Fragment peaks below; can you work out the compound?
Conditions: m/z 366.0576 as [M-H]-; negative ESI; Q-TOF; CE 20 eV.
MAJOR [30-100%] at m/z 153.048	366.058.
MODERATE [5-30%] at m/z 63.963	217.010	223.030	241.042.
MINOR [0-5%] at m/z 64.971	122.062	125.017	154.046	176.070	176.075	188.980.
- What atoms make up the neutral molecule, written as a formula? C17H18ClNO4S
- In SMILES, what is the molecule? COc1ccccc1NC(=O)C(C)S(=O)(=O)Cc1cccc(Cl)c1
